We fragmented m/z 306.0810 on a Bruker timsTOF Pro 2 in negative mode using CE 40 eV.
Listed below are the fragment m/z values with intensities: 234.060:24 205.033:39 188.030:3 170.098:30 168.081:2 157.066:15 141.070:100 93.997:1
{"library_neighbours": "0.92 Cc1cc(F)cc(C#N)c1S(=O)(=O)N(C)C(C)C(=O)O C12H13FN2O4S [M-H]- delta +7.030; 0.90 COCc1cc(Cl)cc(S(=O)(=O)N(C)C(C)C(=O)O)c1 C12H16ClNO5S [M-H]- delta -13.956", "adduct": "[M-H]-", "formula": "C15H17NO4S", "fragments": "234.060 C12H12NO2S-, 205.033 C11H9O2S-, 141.070 C11H9-", "smiles": "Cc1ccc2cc(S(=O)(=O)N(C)C(C)C(=O)O)ccc2c1"}
